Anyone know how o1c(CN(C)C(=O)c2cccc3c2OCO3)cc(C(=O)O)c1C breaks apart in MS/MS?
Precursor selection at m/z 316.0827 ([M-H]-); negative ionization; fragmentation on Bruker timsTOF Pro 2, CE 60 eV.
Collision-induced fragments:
91.0184:100 109.0291:27 120.0467:15 108.0222:12 169.0511:7 184.0414:5 145.0287:4 121.0288:4
